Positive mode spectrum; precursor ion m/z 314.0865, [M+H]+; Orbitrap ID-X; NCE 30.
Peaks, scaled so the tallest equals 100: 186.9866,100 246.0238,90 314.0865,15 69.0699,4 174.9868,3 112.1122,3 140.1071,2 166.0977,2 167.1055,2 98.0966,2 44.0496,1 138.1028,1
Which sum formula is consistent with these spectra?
C13H20BrN3O
Anyone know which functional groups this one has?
amide, pyrazole, aryl bromide
Inferred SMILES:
Cc1nn(CC(=O)N(C)C2CCCC2)c(C)c1Br
